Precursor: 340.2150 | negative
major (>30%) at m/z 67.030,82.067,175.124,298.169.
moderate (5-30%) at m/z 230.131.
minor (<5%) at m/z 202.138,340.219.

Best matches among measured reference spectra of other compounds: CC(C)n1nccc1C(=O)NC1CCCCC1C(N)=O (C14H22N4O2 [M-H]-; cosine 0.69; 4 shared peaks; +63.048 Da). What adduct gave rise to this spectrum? [M-H]-. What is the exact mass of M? 341.2216. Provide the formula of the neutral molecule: C19H27N5O. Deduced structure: CC(C)n1nccc1C(=O)NCc1ccnc(N2CCCCCC2)c1. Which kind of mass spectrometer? Bruker timsTOF Pro 2. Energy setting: 40 eV. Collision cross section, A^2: 190.7.
